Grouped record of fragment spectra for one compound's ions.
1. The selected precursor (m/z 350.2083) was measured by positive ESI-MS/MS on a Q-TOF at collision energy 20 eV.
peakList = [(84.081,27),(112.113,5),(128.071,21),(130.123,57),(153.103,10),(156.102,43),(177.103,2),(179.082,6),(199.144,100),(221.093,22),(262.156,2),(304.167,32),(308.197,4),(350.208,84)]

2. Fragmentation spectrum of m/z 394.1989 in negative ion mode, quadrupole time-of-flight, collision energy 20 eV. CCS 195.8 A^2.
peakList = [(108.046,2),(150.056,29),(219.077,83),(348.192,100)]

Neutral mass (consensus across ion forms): 349.2010 from 350.2083 as [M+H]+; 349.2007 from 394.1989 as [M+HCOO]-
formula: C18H27N3O4
fragments: from the [M+HCOO]- precursor, 348.192 C18H26N3O4-; 219.077 C11H11N2O3-; 150.056 C8H8NO2-
smiles: CCOC1CCN(C(=O)NCCOc2cccc(NC(C)=O)c2)CC1
